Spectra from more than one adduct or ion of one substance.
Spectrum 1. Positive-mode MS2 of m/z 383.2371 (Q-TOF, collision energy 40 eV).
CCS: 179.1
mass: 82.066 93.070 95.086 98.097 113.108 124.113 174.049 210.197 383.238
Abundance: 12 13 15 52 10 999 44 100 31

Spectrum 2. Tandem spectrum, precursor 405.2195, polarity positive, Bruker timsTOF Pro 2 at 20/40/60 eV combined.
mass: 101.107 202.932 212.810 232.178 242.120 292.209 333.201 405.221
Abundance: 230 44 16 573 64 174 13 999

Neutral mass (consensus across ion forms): 382.2298 from 383.2371 as [M+H]+; 382.2303 from 405.2195 as [M+Na]+
- From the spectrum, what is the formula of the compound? C18H28F2N6O
- Assign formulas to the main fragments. from the [M+H]+ precursor, 210.197 C12H24N3+, 174.049 C6H6F2N3O+, 124.113 C8H14N+, 98.097 C6H12N+
- Which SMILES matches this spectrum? CN1C2CCC1CC(N1CCN(C(=O)Nc3ccn(CC(F)F)n3)CC1)C2
- Assigned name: N-[1-(2,2-difluoroethyl)-1H-pyrazol-3-yl]-4-{8-methyl-8-azabicyclo[3.2.1]octan-3-yl}piperazine-1-carboxamide
